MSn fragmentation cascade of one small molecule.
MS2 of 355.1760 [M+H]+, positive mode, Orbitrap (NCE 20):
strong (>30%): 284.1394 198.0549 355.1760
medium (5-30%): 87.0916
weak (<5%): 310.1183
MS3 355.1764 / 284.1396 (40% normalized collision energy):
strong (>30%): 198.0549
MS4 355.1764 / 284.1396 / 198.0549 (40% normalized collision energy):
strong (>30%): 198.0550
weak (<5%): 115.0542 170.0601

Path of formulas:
C19H23N4O3+, minus C3H5NO gives C16H18N3O2+, minus C4H10N2 gives C12H8NO2+
Predicted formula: C19H22N4O3. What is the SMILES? CCNC(=O)N1CCN(C(=O)c2cnccc2Oc2ccccc2)CC1.
